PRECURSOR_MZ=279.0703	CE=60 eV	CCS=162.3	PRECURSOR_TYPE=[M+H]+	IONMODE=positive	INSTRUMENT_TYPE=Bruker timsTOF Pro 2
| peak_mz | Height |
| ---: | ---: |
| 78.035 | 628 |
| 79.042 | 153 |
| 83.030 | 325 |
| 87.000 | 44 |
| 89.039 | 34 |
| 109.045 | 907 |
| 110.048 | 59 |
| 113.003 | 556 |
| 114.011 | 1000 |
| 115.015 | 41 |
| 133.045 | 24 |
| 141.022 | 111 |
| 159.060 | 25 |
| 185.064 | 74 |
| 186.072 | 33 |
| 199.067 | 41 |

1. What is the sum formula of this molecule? C14H12ClFN2O
2. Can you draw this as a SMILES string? CN(Cc1cccc(F)c1)C(=O)c1ccncc1Cl
3. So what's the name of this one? 3-chloro-N-[(3-fluorophenyl)methyl]-N-methylpyridine-4-carboxamide
